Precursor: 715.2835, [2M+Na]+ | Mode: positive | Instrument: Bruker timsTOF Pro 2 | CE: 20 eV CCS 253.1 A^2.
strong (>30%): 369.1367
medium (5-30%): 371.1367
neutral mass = 346.1463
formula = C17H22N4O2S
